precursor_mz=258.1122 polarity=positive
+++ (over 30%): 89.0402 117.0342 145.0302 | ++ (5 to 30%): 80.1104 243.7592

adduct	[M+H-H2O]+
formula	C15H17NO4
fragments	145.0302 C9H5O2+, 117.0342 C8H5O+, 89.0402 C7H5+
groups	carboxylic acid; amide; methoxy; benzene ring
smiles	COc1ccc(CNC(=O)C2CC=CC2)cc1C(=O)O
instrument	Bruker timsTOF Pro 2
collision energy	60 eV
ccs	168.4
